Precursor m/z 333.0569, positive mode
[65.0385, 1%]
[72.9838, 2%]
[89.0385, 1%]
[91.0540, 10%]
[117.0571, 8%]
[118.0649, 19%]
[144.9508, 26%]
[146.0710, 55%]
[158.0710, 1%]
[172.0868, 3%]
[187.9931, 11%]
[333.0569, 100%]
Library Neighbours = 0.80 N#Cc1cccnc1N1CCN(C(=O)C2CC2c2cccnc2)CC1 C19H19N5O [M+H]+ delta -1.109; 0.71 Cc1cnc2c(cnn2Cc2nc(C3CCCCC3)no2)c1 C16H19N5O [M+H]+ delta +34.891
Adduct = [M+H]+
Formula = C15H13ClN4OS
Precursor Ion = C15H14ClN4OS+
Fragments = 187.9931 C7H7ClNOS+; 146.0710 C8H8N3+; 144.9508 C5H2ClOS+
Rdbe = 11
Groups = amide, pyridine, thiophene, pyrazole, aryl chloride
Smiles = O=C(NCCn1ccc(-c2ccncc2)n1)c1ccc(Cl)s1
Instrument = Orbitrap ID-X, MSn scans merged into one pseudo-MS2
Collision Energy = stepped or merged NCE 15/20/40/45/60
